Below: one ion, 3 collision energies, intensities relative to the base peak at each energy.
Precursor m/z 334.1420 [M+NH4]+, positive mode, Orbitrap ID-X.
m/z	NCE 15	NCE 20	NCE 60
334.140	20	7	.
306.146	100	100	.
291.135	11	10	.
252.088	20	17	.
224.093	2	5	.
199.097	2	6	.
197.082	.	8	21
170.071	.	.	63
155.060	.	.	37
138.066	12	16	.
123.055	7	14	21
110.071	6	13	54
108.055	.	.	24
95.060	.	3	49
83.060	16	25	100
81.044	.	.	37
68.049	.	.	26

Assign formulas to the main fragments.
68.049 C4H6N+
Suggest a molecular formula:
C13H20N2O5S
Structural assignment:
CCC1(NC(=O)c2cc(S(N)(=O)=O)c(C)o2)CCOCC1
